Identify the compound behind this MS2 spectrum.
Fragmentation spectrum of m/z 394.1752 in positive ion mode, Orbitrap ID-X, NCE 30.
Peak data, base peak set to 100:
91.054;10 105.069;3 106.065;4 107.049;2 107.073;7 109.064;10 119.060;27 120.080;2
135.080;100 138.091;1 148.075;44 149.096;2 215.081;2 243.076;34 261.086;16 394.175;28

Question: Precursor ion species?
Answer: [M+H]+
Question: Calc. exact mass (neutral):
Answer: 393.1689
Question: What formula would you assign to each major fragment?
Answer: 243.076 C13H11N2O3+, 148.075 C9H10NO+, 135.080 C9H11O+, 109.064 C7H9O+, 107.073 C7H9N+, 106.065 C7H8N+, 91.054 C7H7+
Question: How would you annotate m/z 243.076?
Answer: C13H11N2O3+
Question: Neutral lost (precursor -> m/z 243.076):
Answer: C9H13NO
Question: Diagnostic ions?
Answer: 91.054 = benzyl/tropylium
Question: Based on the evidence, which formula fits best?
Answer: C22H23N3O4
Question: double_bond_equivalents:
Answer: 13
Question: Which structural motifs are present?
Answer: amide, methoxy, benzene ring
Question: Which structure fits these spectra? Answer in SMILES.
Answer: COc1ccccc1CCNC(=O)c1nn(-c2ccccc2C)c(=O)cc1OC
